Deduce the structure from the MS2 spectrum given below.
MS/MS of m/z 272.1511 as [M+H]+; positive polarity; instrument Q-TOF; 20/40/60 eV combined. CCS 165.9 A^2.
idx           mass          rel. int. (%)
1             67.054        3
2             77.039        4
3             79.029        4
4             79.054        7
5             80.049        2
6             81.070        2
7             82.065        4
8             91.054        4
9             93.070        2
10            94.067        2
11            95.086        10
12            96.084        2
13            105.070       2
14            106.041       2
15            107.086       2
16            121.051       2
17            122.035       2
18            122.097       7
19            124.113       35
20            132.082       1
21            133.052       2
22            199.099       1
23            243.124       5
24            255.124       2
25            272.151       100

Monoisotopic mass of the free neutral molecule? 271.1433
Formula, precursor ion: C14H18N5O+
Fragment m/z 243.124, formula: C13H15N4O+
Lost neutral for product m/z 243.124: CH3N
Give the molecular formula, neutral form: C14H17N5O
Structure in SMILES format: c1cc(-c2noc(C34CCCCC3NCC4)n2)ncn1
Exam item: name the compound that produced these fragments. rac-(3aR,7aS)-3a-[3-(pyrimidin-4-yl)-1,2,4-oxadiazol-5-yl]-octahydro-1H-indole
